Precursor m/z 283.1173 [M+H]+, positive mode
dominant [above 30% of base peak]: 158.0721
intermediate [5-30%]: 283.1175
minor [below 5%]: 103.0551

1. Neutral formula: C13H13F3N4
2. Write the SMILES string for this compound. FC(F)(F)C1CN(Cc2cnn(-c3ccccc3)n2)C1
3. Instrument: Bruker timsTOF Pro 2
4. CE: 20 eV
5. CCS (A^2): 164.0
